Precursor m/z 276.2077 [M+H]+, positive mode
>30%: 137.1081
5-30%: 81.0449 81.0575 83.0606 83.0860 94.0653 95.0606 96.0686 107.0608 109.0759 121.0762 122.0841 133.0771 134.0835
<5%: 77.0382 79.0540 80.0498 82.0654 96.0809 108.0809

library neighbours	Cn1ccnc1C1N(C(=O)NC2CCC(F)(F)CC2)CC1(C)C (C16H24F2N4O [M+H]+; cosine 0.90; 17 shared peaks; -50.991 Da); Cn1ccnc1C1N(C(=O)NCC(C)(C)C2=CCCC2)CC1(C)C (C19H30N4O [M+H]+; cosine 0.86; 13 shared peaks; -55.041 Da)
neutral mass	275.1998
formula	C16H25N3O
fragments	137.1081 C8H13N2+; 122.0841 C7H10N2+; 121.0762 C7H9N2+; 107.0608 C6H7N2+; 96.0686 C5H8N2+; 95.0606 C5H7N2+; 94.0653 C6H8N+; 83.0606 C4H7N2+
smiles	Cn1ccnc1C1N(C(=O)CC2CCCC2)CC1(C)C
instrument	Bruker timsTOF Pro 2
collision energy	60 eV
ccs	168.4
